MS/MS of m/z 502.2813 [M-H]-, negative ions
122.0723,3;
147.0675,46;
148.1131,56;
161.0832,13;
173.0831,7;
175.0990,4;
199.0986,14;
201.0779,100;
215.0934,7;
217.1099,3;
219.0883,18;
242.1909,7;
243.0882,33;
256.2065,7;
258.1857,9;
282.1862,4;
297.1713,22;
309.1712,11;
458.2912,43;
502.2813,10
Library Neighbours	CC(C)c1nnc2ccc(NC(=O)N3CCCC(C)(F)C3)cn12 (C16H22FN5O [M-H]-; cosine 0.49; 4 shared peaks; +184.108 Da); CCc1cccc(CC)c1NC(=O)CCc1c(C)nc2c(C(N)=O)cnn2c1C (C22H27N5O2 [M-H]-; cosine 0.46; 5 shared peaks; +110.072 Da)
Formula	C29H37N5O3
Fragments	458.2912 C28H36N5O-; 297.1713 C17H21N4O-; 243.0882 C12H11N4O2-; 219.0883 C10H11N4O2-; 201.0779 C10H9N4O-; 199.0986 C11H11N4-; 148.1131 C10H14N-; 147.0675 C7H7N4-
Name	Filibuvir
Smiles	c1c(C)nc2nc(CC3=C(O)CC(CCc4cc(CC)nc(CC)c4)(C4CCCC4)OC3=O)nn2c1C
Instrument	Orbitrap ID-X
Collision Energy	NCE 45
